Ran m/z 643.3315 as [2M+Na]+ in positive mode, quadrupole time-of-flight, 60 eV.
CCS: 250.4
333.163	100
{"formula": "C16H26N2O2S"}
